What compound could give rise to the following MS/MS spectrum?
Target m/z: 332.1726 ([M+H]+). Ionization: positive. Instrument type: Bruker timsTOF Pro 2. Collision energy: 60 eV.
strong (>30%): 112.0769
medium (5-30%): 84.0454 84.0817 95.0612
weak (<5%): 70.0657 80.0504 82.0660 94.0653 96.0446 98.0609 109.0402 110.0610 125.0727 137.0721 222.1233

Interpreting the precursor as [M+H]+ gives M = 332.1726 - 1.0073, i.e. 331.1653 Da.
Searched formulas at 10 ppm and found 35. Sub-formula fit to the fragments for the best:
C13H22FN5O4 -0.8 ppm, 100%
C14H26N3O4P -2.3 ppm, 100%
C16H21N5O3 +2.7 ppm, 100%
C11H22ClN9O +5.3 ppm, 100%
Coverage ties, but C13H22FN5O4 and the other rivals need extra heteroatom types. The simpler C16H21N5O3 is right (+2.7 ppm; RDBE 9).
Peak-by-peak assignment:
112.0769 C6H10NO+, loss of C10H12N4O2
95.0612 C5H7N2+, loss of C11H15N3O3
84.0817 C5H10N+, loss of C11H12N4O3
84.0454 C4H6NO+, loss of C12H16N4O2
82.0660 C5H8N+, loss of C11H14N4O3
Taken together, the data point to CC1CN(Cc2nc(C3CC3)no2)CC(c2nc(C3CC3)no2)O1 (C16H21N5O3).
